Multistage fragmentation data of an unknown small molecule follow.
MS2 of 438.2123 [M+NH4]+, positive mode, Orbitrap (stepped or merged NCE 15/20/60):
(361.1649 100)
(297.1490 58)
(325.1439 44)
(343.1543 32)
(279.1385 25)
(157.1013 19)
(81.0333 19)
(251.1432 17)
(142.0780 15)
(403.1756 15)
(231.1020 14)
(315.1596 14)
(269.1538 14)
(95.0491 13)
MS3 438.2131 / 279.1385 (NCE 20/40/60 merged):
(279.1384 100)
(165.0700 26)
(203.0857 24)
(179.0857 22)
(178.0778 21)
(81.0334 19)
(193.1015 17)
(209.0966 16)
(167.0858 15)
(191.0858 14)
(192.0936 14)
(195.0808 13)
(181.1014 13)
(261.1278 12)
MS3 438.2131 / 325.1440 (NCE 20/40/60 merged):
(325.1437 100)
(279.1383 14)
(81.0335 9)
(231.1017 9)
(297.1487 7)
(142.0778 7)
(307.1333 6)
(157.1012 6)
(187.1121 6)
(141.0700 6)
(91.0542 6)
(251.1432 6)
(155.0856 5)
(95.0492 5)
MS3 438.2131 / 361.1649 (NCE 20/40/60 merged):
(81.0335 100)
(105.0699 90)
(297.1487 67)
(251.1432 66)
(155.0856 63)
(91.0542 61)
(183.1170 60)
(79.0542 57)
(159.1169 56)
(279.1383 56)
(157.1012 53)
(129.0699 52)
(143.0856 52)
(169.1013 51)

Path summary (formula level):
C22H32NO8+, minus C3H13NO6 gives C19H19O2+
C22H32NO8+, minus C2H11NO4 gives C20H21O4+
C22H32NO8+, minus C2H7NO2 gives C20H25O6+
Composition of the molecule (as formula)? C22H28O8. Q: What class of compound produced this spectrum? Gamma butyrolactones. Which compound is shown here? Teumarin. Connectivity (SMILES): CC(=O)OCC12C(O)CC(C)C3(CC(c4ccoc4)OC3=O)C1CC(O)CC21CO1. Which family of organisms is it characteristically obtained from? Lamiaceae.
